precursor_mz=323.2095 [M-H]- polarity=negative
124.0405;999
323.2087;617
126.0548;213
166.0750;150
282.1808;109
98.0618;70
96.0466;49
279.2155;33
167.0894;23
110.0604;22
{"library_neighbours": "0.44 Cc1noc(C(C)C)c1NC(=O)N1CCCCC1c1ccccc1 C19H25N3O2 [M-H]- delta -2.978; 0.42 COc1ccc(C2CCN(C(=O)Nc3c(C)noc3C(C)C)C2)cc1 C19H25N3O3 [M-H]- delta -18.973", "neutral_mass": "324.2161", "formula": "C16H28N4O3", "fragments": "282.1808 C14H24N3O3-; 166.0750 C8H10N2O2-; 98.0618 C5H8NO-", "smiles": "N(C(=O)N1CCC(N(C)CCO)C1C)c1c(C)noc1C(C)C", "instrument": "Bruker timsTOF Pro 2", "collision_energy": "stepped 20/40/60 eV", "ccs": "187.7"}
